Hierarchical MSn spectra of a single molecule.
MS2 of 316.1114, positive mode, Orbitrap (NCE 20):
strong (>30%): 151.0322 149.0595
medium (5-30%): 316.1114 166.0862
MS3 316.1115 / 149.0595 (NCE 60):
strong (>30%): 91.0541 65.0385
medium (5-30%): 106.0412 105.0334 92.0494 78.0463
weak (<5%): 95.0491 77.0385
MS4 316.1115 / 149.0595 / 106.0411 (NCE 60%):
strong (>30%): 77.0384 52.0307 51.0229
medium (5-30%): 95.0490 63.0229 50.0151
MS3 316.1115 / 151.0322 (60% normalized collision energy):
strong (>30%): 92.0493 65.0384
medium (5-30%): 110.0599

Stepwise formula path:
C16H18N3O2S+, minus C7H9N3S gives C9H9O2+, minus C2H3O gives C7H6O+
C16H18N3O2S+, minus C9H11NO2 gives C7H7N2S+
{"adduct": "[M+H]+", "formula": "C16H17N3O2S", "smiles": "COc1c(C)cccc1C(=O)NC(=S)Nc1cccc(C)n1"}
